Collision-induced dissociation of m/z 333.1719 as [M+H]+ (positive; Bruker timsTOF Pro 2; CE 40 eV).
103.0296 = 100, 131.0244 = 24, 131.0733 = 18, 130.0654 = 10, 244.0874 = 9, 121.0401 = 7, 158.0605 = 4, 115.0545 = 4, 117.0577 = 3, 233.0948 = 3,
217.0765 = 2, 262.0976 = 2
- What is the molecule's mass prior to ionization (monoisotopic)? 332.1637
- Identify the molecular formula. C20H20N4O
- Annotated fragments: 131.0733 C9H9N+, 131.0244 C7H3N2O+, 103.0296 C6H3N2+
- What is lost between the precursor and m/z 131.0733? C11H12N3O
- In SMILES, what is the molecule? N#Cc1ccc(C(=O)N2CCc3c(CN4CCCC4)cccc32)nc1
- Common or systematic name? 6-{4-[(pyrrolidin-1-yl)methyl]-2,3-dihydro-1H-indole-1-carbonyl}pyridine-3-carbonitrile
